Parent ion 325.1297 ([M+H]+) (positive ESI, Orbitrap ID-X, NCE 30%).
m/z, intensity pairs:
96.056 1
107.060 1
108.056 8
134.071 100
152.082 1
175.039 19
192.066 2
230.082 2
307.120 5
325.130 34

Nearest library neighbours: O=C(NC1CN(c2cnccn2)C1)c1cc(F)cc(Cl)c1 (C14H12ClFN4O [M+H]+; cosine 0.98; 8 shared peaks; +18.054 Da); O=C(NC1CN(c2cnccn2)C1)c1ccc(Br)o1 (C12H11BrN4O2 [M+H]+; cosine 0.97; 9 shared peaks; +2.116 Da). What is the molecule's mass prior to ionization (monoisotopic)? 324.1222. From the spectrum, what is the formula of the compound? C17H16N4O3. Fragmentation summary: 175.039 C10H7O3+, 134.071 C7H8N3+, 108.056 C5H6N3+. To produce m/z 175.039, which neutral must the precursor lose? C7H10N4. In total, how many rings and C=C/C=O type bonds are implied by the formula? 12. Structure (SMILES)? COc1cccc2cc(C(=O)NC3CN(c4cnccn4)C3)oc12.
